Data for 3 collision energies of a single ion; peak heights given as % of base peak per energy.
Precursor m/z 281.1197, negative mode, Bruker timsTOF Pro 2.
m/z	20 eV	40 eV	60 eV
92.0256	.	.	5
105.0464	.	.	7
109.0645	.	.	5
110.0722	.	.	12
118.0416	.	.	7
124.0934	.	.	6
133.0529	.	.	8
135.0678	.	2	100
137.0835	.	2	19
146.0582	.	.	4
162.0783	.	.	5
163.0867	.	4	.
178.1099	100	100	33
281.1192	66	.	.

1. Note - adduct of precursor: [M-H]-
2. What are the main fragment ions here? 137.0835 C6H9N4-; 135.0678 C6H7N4-; 110.0722 C5H8N3-
3. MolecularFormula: C11H18N6OS
4. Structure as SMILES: COCc1nsc(NCc2nnc(C(C)C)n2C)n1
